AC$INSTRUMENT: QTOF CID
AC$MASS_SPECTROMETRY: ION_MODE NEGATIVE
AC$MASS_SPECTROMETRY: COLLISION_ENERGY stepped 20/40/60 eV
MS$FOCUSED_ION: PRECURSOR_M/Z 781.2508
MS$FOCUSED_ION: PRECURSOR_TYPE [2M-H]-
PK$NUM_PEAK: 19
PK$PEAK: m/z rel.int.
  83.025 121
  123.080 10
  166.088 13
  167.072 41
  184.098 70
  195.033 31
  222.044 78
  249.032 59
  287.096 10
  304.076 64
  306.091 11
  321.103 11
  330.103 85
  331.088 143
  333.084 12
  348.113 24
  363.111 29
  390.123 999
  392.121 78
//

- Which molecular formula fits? C19H22ClN3O4
- Can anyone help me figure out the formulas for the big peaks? 390.123 C19H21ClN3O4-, 222.044 C10H9ClN3O-, 195.033 C9H8ClN2O-, 184.098 C9H14NO3-, 167.072 C9H11O3-, 83.025 C3H3N2O-
- In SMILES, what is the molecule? C1CC(C(=O)O)CCC1CC(=O)NC(c1ccc(Cl)cc1)c1noc(C)n1
